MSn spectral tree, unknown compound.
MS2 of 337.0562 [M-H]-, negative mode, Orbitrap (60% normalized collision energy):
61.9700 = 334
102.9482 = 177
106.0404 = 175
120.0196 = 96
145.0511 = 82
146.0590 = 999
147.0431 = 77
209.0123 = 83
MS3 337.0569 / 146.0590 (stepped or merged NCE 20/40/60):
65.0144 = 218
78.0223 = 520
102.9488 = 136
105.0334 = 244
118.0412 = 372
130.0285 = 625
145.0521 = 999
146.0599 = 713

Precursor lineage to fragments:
C14H11F2N4O2S-, minus C7H5F2O2S gives C7H6N4-
Question: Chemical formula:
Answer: C14H12F2N4O2S
Question: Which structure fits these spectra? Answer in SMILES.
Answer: Cc1cc2ncc(NS(=O)(=O)Cc3cc(F)ccc3F)cn2n1
